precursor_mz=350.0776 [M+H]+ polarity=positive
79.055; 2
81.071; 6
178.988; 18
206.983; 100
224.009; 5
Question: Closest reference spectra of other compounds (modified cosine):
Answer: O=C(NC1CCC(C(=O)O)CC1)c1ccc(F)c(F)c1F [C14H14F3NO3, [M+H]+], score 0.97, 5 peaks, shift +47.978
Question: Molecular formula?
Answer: C15H15ClF3NO3
Question: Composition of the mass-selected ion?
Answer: C15H16ClF3NO3+
Question: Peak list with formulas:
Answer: 224.009 C8H6ClF3NO+, 206.983 C8H3ClF3O+, 178.988 C7H3ClF3+, 81.071 C6H9+
Question: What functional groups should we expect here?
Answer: carboxylic acid, amide, benzene ring, trifluoromethyl, aryl chloride
Question: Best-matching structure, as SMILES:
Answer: O=C(NC1CCC(C(=O)O)CC1)c1cc(Cl)cc(C(F)(F)F)c1
Question: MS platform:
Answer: Bruker timsTOF Pro 2
Question: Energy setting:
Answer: 40 eV
Question: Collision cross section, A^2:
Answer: 178.8
